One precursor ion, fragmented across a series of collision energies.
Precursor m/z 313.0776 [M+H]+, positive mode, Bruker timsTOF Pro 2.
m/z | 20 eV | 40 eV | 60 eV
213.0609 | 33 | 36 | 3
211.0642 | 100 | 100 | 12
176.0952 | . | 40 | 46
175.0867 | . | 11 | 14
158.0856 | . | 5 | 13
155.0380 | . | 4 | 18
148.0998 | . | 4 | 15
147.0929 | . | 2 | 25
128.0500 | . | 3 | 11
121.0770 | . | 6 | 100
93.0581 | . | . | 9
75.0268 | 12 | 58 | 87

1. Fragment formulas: 211.0642 C10H12ClN2O+, 176.0952 C10H12N2O+, 175.0867 C10H11N2O+, 155.0380 C7H8ClN2+, 148.0998 C9H12N2+, 128.0500 C9H6N+, 75.0268 C3H7S+
2. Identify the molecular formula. C14H17ClN2O2S
3. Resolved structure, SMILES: c1(NC(=O)C(C)SC)cc(N2CCCC2=O)ccc1Cl
